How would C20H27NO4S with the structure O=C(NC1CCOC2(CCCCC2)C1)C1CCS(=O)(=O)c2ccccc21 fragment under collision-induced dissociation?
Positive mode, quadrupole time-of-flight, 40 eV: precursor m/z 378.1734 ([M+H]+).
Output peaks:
ms2 = [(77.039, 2), (79.054, 9), (81.070, 5), (91.054, 3), (93.070, 21), (107.086, 18), (109.101, 11), (116.062, 6), (117.070, 7), (135.027, 7), (135.117, 28), (151.022, 7), (153.128, 8), (163.022, 2), (181.032, 100), (209.027, 22), (252.069, 2)]
